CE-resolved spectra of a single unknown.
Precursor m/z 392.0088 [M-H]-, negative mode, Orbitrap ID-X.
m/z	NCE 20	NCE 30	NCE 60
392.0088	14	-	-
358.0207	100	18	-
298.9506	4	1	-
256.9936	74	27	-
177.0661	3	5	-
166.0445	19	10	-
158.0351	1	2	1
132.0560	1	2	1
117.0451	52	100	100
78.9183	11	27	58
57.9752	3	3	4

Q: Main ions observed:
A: 256.9936 C9H10BrN2O2-; 166.0445 C7H8N3S-; 78.9183 Br-
Q: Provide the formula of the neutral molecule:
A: C16H16BrN3O2S
Q: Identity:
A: 1-[[2-(3-bromo-4-methoxyphenyl)acetyl]amino]-3-phenylthiourea
Q: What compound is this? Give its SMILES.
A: COc1ccc(CC(=O)NNC(=S)Nc2ccccc2)cc1Br
